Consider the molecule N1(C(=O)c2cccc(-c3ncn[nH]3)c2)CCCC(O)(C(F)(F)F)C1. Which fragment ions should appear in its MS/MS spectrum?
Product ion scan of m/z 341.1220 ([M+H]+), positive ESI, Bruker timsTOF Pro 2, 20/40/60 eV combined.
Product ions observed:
(90.0343 6) C6H4N+|(117.0455 14)|(144.0562 54) C8H6N3+
(172.0516 100)|(341.1224 58) C15H16F3N4O2+
CCS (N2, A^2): 172.9
